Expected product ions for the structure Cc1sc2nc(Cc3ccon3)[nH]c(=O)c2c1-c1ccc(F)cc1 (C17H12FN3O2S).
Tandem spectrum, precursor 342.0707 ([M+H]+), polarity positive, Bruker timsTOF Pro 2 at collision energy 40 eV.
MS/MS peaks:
Product m/z	I(rel)	Annotation
82.030	106
109.041	123
110.024	116
189.017	107
190.024	67
200.075	72
201.059	100
216.028	153
217.017	117
218.026	127
219.018	60
228.028	61
233.055	80	C12H10FN2S+
234.039	190
246.039	1000
273.050	299	C14H10FN2OS+
287.066	166
297.050	149
314.076	61	C16H13FN3OS+
342.072	108	C17H13FN3O2S+
